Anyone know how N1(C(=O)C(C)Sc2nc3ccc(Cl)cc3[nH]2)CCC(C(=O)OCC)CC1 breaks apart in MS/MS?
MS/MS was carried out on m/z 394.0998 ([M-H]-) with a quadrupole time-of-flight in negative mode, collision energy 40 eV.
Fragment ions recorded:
181.971 : 100 C7H3ClN2S-; 182.979 : 99 C7H4ClN2S-; 208.995 : 81 C9H6ClN2S-; 236.990 : 45 C10H6ClN2OS-;
151.007 : 20 C7H4ClN2-; 177.022 : 4; 175.006 : 3
Ion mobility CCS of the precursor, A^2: 194.5
